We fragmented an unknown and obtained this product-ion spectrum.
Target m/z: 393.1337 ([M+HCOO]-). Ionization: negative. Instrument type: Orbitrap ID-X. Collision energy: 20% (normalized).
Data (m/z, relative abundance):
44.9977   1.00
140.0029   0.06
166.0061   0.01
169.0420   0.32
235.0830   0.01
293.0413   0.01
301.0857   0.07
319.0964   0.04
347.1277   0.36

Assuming [M+HCOO]-, subtracting the adduct gives 393.1337 - 44.9982 = 348.1355 Da for the neutral.
Tolerance 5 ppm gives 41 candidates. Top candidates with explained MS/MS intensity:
C14H24N2O6S 0.0 ppm, 99%
C17H21ClN4O2 +0.6 ppm, 99%
C16H21N4O3P +1.1 ppm, 99%
C16H25ClO6 +4.4 ppm, 99%
C15H25O7P +4.9 ppm, 99%
Coverage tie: C17H21ClN4O2 and C16H25ClO6. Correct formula C17H21ClN4O2, mass error +0.6 ppm, RDBE 9.
Subformula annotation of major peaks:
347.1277 C17H20ClN4O2-, loss of formic acid from the adduct (CH2O2)
319.0964 C15H16ClN4O2-, loss of C3H6O2
301.0857 C15H14ClN4O-, loss of C3H8O3
169.0420 C9H10ClO-, loss of C9H12N4O3
Substructures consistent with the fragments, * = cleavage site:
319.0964 *Oc1c(Cl)cccc1CC(=O)NC1CCc2nnn(C)c2C1
301.0857 *c1c(Cl)cccc1CC(=O)NC1CCc2nnn(C)c2C1
169.0420 *Cc1cccc(Cl)c1OCC
Structure: O=C(Cc1cccc(Cl)c1OCC)NC1CCc2nnn(C)c2C1 (C17H21ClN4O2).
